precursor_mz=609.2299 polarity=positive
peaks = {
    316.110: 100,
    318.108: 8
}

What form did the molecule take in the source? [2M+Na]+
MolecularFormula: C14H19N3O2S
PRECURSOR_FORMULA: C28H38N6NaO4S2+
MS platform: Bruker timsTOF Pro 2
Which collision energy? 20/40/60 eV combined
CCS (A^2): 239.1
